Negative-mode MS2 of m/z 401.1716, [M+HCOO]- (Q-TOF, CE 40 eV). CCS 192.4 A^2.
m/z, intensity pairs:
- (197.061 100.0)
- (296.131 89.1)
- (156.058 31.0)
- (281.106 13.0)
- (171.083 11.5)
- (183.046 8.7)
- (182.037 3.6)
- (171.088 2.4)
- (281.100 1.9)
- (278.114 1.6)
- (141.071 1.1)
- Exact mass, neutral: 356.1736
- Annotated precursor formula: C21H25N2O6-
- Assign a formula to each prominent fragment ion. 296.131 C18H18NO3-; 197.061 C13H9O2-; 156.058 C11H8O-
- Deduce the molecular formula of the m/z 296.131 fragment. C18H18NO3-
- Neutral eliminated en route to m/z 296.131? C3H7NO3
- From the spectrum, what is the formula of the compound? C20H24N2O4
- What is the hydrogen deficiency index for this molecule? 10
- Functional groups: amide, alcohol, methoxy, benzene ring, piperidine
- Inferred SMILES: COc1ccc2cccc(CC(=O)N3CCCC(O)(CC(N)=O)C3)c2c1
